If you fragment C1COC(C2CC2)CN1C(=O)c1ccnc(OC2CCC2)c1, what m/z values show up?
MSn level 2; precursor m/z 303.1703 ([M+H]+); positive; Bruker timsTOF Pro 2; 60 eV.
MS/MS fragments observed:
[76.0193,12%](C5H2N+) [77.0399,7%](C6H5+) [78.0349,37%](C5H4N+) [92.0506,13%](C6H6N+) [94.0298,59%](C5H4NO+) [95.0376,100%](C5H5NO+)
[96.0454,56%](C5H6NO+) [104.0142,8%](C6H2NO+) [106.0297,13%](C6H4NO+) [109.0537,12%](C6H7NO+) [110.0606,13%](C6H8NO+) [119.0610,13%](C7H7N2+)
[120.0453,10%](C7H6NO+) [122.0245,43%](C6H4NO2+) [124.0401,13%](C6H6NO2+) [137.0716,14%](C7H9N2O+) [145.0408,9%](C8H5N2O+) [147.0555,11%](C8H7N2O+)
[151.0511,13%](C7H7N2O2+) [249.1237,7%](C13H17N2O3+)
Ion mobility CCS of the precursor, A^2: 180.0
